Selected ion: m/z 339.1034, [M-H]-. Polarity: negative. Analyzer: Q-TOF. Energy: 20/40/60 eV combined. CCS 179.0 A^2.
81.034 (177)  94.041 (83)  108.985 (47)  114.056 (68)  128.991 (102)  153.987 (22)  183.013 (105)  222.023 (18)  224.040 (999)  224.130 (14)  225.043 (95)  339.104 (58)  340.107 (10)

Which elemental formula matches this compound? C15H18ClFN4O2
Functional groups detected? alcohol, urea, benzene ring, pyrazole, aryl fluoride, aryl chloride
What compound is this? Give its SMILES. CC(C)(O)CNC(=O)Nc1ccnn1Cc1ccc(Cl)c(F)c1
